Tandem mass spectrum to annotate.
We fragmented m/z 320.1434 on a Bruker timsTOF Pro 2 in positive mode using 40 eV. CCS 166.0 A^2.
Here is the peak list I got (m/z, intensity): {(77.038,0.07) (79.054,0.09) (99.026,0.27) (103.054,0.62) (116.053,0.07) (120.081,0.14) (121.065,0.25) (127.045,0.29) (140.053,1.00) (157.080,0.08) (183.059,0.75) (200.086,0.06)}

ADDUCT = [M+H]+
PRECURSOR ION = C16H22N3O2S+
DIAGNOSTIC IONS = 77.038 = phenyl
FORMULA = C16H21N3O2S
GROUPS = alcohol; urea; benzene ring; thiazole
SMILES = Cc1nc(C)c(CCNC(=O)NC(CO)c2ccccc2)s1
